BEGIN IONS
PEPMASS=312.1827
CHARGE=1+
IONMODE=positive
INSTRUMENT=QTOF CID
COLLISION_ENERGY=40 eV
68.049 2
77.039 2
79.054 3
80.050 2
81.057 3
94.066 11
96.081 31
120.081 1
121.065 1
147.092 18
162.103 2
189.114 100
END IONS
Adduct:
[M+H]+
State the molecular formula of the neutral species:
C17H21N5O
Detected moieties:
secondary amine, aniline nitrogen, pyridine, pyrrolidine
SMILES:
c1cc(-c2noc(C34CCC3CNC4)n2)ncc1N1CCCC1
